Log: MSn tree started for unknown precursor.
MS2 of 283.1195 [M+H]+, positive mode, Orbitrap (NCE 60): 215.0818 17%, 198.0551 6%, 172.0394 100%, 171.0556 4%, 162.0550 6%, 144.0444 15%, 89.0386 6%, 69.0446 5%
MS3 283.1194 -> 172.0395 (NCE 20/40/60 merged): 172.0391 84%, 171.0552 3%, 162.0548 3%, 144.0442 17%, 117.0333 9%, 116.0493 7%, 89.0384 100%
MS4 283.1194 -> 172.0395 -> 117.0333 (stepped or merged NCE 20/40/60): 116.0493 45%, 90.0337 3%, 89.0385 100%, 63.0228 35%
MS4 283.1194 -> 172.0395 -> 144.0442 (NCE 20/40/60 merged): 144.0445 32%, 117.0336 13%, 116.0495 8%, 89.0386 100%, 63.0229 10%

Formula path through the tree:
C15H15N4O2+ -(C5H9N3)-> C10H6NO2+ -(C2HNO)-> C8H5O+
C15H15N4O2+ -(C5H9N3)-> C10H6NO2+ -(CO)-> C9H6NO+
1. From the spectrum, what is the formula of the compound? C15H14N4O2
2. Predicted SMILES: O=C(NCCn1ccnc1)c1c[nH]c(=O)c2ccccc12
3. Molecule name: EiM08-40244
